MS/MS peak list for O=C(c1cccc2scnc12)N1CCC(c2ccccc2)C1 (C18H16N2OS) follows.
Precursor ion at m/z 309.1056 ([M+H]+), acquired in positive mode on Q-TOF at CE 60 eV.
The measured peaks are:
90.034 8
106.995 9
134.006 100 C7H4NS+
162.004 38
CCS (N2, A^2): 171.6
